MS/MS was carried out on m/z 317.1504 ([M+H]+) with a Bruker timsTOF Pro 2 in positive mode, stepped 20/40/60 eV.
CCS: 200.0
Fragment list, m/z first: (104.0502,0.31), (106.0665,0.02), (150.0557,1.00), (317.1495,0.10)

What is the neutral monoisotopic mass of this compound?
316.1423
Which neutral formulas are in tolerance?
C14H21FN2O5 (-1.0 ppm), C18H16N6 (-1.6 ppm), C17H20N2O4 (+2.6 ppm), C17H20F4O (-6.0 ppm), C7H19ClF2N10 (-6.2 ppm); 45 CHNOPSFCl formulas within 10 ppm
So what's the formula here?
C17H20N2O4
What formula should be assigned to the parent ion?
C17H21N2O4+
Which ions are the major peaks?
150.0557 C8H8NO2+; 104.0502 C7H6N+
Determine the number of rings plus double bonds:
9
Which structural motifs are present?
carboxylic acid; amide; pyridine
Annotated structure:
O=C(O)C(Cc1ccncc1)NC(=O)C12CC1COC21CCC1
